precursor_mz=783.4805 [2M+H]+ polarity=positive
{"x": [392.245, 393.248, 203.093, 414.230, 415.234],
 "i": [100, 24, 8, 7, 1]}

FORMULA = C23H29N5O
RDBE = 12
SMILES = c1cccc(CC2(CNC(=O)c3cn(C)nc3-c3cnn(CC)c3)CCCC2)c1
NAME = N-[(1-benzylcyclopentyl)methyl]-1'-ethyl-1-methyl-1H,1'H-[3,4'-bipyrazole]-4-carboxamide
INSTRUMENT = Bruker timsTOF Pro 2
COLLISION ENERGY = 40 eV
CCS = 278.0
